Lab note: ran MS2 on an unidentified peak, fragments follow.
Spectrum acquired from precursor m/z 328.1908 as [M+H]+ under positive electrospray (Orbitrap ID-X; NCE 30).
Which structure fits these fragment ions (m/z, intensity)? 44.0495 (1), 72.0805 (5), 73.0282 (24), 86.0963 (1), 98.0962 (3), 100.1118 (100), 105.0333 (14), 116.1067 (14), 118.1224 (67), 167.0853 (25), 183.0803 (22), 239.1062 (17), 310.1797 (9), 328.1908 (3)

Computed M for [M+H]+: 328.1908 - 1.0073 = 327.1835
15 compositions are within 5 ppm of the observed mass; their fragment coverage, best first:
C20H25NO3 +0.2 ppm, 100%
C11H27FN5O3P -0.1 ppm, 95%
C12H27ClFN5O2 -0.6 ppm, 87%
C14H26N5O2P +3.4 ppm, 81%
C13H22FN7O2 +5.0 ppm, 81%
C20H25NO3 accounts for the largest share of fragment intensity and is selected (+0.2 ppm, RDBE 9).
Top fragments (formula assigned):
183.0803 C13H11O+, loss of C7H15NO2
167.0853 C13H11+, loss of C7H15NO3
118.1224 C6H16NO+, loss of C14H10O2
100.1118 C6H14N+, loss of C14H12O3
73.0282 C3H5O2+, loss of C17H21NO
Annotated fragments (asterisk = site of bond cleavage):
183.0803 *C(O)(c1ccccc1)c1ccccc1
167.0853 *C(*)(c1ccccc1)c1ccccc1
118.1224 *OCCN(CC)CC
100.1118 *CCN(CC)CC
Compound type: Benzenoids > Benzene and substituted derivatives > Diphenylmethanes
Compound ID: Benactyzine; molecular formula C20H25NO3; SMILES CCN(CC)CCOC(=O)C(O)(c1ccccc1)c1ccccc1
